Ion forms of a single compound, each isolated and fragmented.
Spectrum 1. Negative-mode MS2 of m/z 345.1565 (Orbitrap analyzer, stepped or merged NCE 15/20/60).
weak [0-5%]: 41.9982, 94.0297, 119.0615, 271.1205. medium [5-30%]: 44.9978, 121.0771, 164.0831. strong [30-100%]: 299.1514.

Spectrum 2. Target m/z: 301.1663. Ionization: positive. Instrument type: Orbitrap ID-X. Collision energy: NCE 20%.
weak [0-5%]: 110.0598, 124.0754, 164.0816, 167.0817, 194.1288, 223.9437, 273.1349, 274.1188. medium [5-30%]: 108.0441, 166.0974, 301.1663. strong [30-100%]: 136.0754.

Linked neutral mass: 300.1583 from 345.1565 as [M+HCOO]-; 300.1590 from 301.1663 as [M+H]+
1. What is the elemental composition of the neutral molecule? C16H20N4O2
2. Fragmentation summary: from the [M+H]+ precursor, 166.0974 C8H12N3O+; 136.0754 C8H10NO+; 108.0441 C6H6NO+
3. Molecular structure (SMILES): CCOc1ncccc1CNC(=O)c1n[nH]c2c1CCCC2
4. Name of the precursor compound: N-[(2-ETHOXYPYRIDIN-3-YL)METHYL]-4,5,6,7-TETRAHYDRO-1H-INDAZOLE-3-CARBOXAMIDE
